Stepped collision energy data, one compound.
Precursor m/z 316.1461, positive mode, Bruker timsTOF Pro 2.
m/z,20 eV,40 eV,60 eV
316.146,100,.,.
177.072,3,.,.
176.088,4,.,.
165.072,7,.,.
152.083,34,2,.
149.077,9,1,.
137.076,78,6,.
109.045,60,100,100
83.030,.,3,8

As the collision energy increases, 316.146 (C17H19FN3O2+) gives way to 109.045 (C7H6F+) as the dominant ion.
1. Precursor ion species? [M+H]+
2. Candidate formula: C17H18FN3O2
3. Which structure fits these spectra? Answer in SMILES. CCCc1nc(-c2noc(C(C)Cc3cccc(F)c3)n2)co1
